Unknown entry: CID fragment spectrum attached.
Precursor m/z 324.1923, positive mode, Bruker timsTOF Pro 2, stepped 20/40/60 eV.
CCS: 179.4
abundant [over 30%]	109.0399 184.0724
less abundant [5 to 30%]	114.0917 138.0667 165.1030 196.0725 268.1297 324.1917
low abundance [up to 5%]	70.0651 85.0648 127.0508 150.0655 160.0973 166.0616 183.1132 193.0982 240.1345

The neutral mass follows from [M+H]+ as 324.1923 - 1.0073 = 323.1850 Da.
Within 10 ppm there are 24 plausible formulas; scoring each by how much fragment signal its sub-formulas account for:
C9H25N9O2S -0.5 ppm, 39%
C16H25N3O4 +1.6 ppm, 100%
C11H26ClN7O2 +4.2 ppm, 37%
C14H22FN7O -6.1 ppm, 62%
C12H21N9O2 +9.9 ppm, 67%
C12H21N9O2 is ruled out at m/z 268.1297, a fragment that C16H25N3O4 explains as C12H18N3O4+.
On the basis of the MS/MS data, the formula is C16H25N3O4 (+1.6 ppm; 6 rings and double bonds).
Breaking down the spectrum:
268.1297 C12H18N3O4+, loss of butene (C4H8)
196.0725 C8H10N3O3+, loss of C8H16O
184.0724 C7H10N3O3+, loss of C9H16O
165.1030 C9H13N2O+, loss of C7H13NO3
138.0667 C6H8N3O+, loss of C10H18O3
114.0917 C6H12NO+, loss of C10H14N2O3
109.0399 C5H5N2O+, loss of C11H21NO3
For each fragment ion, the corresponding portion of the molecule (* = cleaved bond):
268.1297 *n1nc(C(=O)N(CC(=O)O)C2CCOCC2)cc1C
184.0724 *N(CC(=O)O)C(=O)c1cc(C)n(*)n1
165.1030 *C(=O)c1cc(C)n(C(C)(C)C)n1
114.0917 *CN(*)C1CCOCC1
Assigned: 2-[1-(1-tert-butyl-5-methyl-1H-pyrazol-3-yl)-N-(oxan-4-yl)formamido]acetic acid / C16H25N3O4 / Cc1cc(C(=O)N(CC(=O)O)C2CCOCC2)nn1C(C)(C)C
